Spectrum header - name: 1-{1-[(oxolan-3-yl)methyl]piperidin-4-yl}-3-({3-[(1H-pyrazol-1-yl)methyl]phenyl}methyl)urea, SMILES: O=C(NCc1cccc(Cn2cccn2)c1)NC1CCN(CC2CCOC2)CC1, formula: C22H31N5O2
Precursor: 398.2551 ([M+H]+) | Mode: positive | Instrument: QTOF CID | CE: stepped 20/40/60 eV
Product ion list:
(70.067 5), (96.080 29),
(98.097 43), (103.053 4),
(129.071 4), (139.087 19),
(165.105 4), (166.120 4),
(168.138 7), (171.089 4),
(171.094 6), (185.168 22),
(209.128 4), (211.144 33),
(330.215 4), (398.256 100)
